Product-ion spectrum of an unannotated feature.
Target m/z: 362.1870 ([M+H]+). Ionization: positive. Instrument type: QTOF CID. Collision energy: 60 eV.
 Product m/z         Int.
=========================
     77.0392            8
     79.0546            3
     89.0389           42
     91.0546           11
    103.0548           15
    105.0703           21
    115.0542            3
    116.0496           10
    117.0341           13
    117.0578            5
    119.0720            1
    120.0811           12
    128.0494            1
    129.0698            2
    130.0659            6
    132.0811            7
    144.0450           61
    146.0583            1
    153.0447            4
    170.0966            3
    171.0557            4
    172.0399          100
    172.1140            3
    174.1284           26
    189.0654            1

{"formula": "C22H23N3O2", "groups": "amide, tertiary amine, benzene ring, pyridine, pyrrolidine", "smiles": "O=C(NC(CN1CCCC1)c1ccccc1)c1c[nH]c(=O)c2ccccc12", "name": "1-oxo-N-[1-phenyl-2-(pyrrolidin-1-yl)ethyl]-1,2-dihydroisoquinoline-4-carboxamide"}
